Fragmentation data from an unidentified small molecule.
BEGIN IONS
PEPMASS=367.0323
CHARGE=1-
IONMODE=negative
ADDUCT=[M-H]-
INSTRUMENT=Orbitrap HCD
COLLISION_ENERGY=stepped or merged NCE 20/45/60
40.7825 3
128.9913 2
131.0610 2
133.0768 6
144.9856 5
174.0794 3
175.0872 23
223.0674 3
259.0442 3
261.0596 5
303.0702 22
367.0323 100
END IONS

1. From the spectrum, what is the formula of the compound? C16H14ClFN2O3S
2. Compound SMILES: CC(=O)N1Cc2ccc(NS(=O)(=O)c3cc(F)cc(Cl)c3)cc2C1
